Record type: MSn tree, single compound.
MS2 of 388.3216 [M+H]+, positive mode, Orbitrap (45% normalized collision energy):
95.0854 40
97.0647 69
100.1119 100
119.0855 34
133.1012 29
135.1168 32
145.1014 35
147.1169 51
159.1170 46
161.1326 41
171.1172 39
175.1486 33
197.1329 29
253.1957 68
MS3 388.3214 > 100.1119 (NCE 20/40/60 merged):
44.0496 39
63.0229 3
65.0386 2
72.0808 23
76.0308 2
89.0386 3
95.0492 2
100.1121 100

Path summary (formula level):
C25H42NO2+ -(C19H28O2)-> C6H14N+
1. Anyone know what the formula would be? C25H41NO2
2. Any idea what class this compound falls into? Steroids and steroid derivatives / Androstane steroids
3. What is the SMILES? CCN(CC)CCOC1CCC2(C)C(=CCC3C4CCC(=O)C4(C)CCC32)C1
